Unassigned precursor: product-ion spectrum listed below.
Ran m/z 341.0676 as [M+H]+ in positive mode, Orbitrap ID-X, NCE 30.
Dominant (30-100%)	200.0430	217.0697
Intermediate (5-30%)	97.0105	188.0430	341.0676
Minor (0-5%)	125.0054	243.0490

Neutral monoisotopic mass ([M+H]+): 341.0676 - 1.0073 = 340.0603 Da
formula_candidates=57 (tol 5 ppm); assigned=C14H11F3N4OS; error=-0.7 ppm; rdbe=10
Fragment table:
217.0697 C8H8F3N4+, loss of C6H4OS
200.0430 C8H5F3N3+, loss of C6H7NOS
188.0430 C7H5F3N3+, loss of C7H7NOS
97.0105 C5H5S+, loss of C9H7F3N4O
Candidate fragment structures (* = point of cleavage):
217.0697 *NCc1nnc2cc(C(F)(F)F)ccn12
200.0430 *Cc1nnc2cc(C(F)(F)F)ccn12
188.0430 *c1nnc2cc(C(F)(F)F)ccn12
97.0105 *Cc1ccsc1
Structure: O=C(Cc1ccsc1)NCc1nnc2cc(C(F)(F)F)ccn12 (C14H11F3N4OS).
